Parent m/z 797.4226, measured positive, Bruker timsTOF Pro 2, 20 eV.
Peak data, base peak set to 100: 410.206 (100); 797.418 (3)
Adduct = [2M+Na]+
Formula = C21H29N3O4
Precursor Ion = C42H58N6NaO8+
Rdbe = 9
